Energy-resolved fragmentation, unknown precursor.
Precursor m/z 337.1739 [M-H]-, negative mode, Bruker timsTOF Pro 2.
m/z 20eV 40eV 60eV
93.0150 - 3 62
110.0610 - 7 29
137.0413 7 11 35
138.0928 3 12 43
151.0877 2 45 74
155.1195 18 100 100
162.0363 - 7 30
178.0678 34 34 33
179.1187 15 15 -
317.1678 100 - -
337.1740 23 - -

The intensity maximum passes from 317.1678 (C18H22FN2O2-) at low energy to 155.1195 (C8H15N2O-) at high energy.
{"formula": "C18H24F2N2O2", "smiles": "CCNC(=O)C1(NC(=O)CC(C)c2ccc(F)cc2F)CCCC1", "name": "1-[3-(2,4-difluorophenyl)butanamido]-N-ethylcyclopentane-1-carboxamide"}
